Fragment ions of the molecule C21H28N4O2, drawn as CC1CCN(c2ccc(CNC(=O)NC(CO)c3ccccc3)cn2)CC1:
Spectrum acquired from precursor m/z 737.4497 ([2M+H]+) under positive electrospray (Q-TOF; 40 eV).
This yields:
369.230(100%) C21H29N4O2+
189.140(26%) C12H17N2+
177.141(9%)
177.136(5%)
